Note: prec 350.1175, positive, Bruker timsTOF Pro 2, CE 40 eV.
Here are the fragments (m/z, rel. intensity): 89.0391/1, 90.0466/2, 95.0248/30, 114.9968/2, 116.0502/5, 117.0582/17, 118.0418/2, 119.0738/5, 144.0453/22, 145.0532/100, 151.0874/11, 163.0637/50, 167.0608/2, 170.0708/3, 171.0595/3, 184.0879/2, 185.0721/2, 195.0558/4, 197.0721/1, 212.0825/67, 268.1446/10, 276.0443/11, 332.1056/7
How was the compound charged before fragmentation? [M+H]+
Possible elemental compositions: C16H19N3O4S (+1.7 ppm), C15H21ClFNO5 (+2.8 ppm), C10H24ClN3O6S (+8.0 ppm), C11H17F2N7O2S (-8.7 ppm); 85 CHNOPSFCl formulas within 10 ppm
Proposed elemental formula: C16H19N3O4S
Interpreted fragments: 276.0443 C12H10N3O3S+, 163.0637 C9H9NO2+, 145.0532 C9H7NO+, 144.0453 C9H6NO+, 117.0582 C8H7N+
To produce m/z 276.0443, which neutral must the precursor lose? C4H10O
Functional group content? carboxylic acid, aniline nitrogen, sulfonamide, benzene ring, imidazole
Molecule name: 1-{[1-(2-methylpropyl)-1H-imidazol-4-yl]sulfonyl}-2,3-dihydro-1H-indole-7-carboxylic acid
What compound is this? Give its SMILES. c1(C(=O)O)cccc2c1N(S(=O)(=O)c1cn(CC(C)C)cn1)CC2
